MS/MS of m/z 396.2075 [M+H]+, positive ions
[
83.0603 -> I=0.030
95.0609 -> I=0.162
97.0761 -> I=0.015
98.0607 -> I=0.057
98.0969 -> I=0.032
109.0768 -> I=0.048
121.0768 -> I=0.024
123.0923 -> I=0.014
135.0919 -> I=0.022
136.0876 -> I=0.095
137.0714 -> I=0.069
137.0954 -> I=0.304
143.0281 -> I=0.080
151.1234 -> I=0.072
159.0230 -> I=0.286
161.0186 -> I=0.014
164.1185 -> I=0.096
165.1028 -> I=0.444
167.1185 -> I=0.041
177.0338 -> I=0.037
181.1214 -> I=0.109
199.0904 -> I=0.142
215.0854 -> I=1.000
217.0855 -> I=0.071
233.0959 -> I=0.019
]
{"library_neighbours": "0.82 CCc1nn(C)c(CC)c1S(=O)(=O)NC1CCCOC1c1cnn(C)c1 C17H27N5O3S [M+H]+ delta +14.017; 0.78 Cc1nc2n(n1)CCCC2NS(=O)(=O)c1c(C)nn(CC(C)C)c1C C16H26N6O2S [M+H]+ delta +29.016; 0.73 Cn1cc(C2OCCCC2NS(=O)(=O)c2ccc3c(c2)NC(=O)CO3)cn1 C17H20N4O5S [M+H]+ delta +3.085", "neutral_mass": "395.1991", "formula": "C18H29N5O3S", "fragments": "199.0904 C9H15N2OS+, 165.1028 C9H13N2O+, 164.1185 C9H14N3+, 136.0876 C7H10N3+, 95.0609 C5H7N2+", "smiles": "Cc1nn(CC(C)C)c(C)c1S(=O)(=O)NC1CCCOC1c1cnn(C)c1", "instrument": "Bruker timsTOF Pro 2", "collision_energy": "40 eV", "ccs": "195.8"}
